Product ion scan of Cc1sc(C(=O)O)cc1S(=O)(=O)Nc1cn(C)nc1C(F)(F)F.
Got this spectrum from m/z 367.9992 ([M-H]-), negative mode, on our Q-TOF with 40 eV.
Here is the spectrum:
<5%:
94.995; 160.012; 226.060
5-30%:
149.021; 159.966; 245.024; 308.986; 324.009
>30%:
96.003; 97.011; 160.973; 164.044
CCS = 171.1
